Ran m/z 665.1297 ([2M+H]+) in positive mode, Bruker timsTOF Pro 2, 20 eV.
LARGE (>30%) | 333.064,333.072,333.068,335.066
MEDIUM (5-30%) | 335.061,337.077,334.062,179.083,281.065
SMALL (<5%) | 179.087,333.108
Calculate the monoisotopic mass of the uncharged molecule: 332.0598. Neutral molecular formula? C13H17ClN2O4S. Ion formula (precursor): C26H35Cl2N4O8S2+. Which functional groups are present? amide, phenol, sulfonamide, benzene ring, aryl chloride. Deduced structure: c1(C(=O)N2CCCN(S(C)(=O)=O)CC2)ccc(O)c(Cl)c1.
